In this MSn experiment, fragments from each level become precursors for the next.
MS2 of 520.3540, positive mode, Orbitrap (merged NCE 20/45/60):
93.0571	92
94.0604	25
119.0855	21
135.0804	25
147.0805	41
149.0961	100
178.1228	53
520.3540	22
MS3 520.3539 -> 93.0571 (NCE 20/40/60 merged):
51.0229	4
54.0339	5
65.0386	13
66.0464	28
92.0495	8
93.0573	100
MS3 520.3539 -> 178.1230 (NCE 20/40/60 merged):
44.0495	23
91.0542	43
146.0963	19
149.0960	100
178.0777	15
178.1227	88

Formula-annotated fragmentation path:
C32H46N3O3+ -(C21H30N2O2)-> C11H16NO+
adduct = [M+H]+
formula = C32H45N3O3
smiles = CNCCc1ccc(OC)c(Cc2cc(CCNC)cc(Cc3cc(CCNC)ccc3OC)c2OC)c1
